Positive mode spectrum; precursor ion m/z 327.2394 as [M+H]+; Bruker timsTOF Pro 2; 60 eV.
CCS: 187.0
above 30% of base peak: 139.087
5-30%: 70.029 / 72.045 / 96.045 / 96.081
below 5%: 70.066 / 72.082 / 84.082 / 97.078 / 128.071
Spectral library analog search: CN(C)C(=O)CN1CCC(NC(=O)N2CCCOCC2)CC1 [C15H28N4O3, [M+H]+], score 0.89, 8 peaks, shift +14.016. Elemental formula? C16H30N4O3. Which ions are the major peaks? 139.087 C7H11N2O+, 128.071 C6H10NO2+, 97.078 C5H9N2+, 96.081 C6H10N+, 96.045 C5H6NO+, 72.045 C3H6NO+, 70.029 C3H4NO+. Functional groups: amide, tertiary amine, urea, piperidine, morpholine. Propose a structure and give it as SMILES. CCCNC(=O)CN1CCC(NC(=O)N2CCOCC2C)CC1.
